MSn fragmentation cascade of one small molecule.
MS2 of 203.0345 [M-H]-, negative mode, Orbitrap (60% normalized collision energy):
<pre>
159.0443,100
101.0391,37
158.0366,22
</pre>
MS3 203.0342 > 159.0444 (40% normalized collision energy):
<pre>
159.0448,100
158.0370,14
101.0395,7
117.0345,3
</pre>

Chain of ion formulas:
C11H7O4- -(CO2)-> C10H7O2-
Q: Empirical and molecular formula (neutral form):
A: C11H8O4
Q: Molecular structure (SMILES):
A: Cc1c(C(=O)O)oc2ccccc2c1=O
Q: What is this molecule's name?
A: 3-methyl-4-oxo-4H-chromene-2-carboxylic acid
